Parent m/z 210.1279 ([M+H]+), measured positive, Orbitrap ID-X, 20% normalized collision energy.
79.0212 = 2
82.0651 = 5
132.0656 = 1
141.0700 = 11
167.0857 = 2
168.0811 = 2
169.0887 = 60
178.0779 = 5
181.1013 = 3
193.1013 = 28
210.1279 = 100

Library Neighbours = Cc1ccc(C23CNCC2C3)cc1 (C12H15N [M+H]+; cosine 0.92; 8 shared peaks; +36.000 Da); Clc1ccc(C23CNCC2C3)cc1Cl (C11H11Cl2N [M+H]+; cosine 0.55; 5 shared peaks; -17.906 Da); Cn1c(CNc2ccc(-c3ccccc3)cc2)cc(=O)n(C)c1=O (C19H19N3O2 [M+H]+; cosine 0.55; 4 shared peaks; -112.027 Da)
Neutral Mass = 209.1204
Formula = C15H15N
Fragments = 193.1013 C15H13+, 178.0779 C14H10+, 169.0887 C12H11N+, 141.0700 C11H9+, 82.0651 C5H8N+
Name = Centanafadine
Smiles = c1ccc2cc(C34CNCC3C4)ccc2c1
